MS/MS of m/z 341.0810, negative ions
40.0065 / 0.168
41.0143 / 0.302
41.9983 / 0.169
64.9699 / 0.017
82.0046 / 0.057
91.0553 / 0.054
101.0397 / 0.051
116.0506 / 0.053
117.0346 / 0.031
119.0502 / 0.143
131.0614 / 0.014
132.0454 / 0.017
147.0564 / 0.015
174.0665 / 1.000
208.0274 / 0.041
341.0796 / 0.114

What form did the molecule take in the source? [M-H]-. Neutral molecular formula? C17H15ClN4O2. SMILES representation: O=C(NCc1ccc(Cl)cc1)Nc1nnc(Cc2ccccc2)o1. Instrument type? Orbitrap ID-X, MSn scans merged into one pseudo-MS2. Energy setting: merged NCE 20/30/40/60.
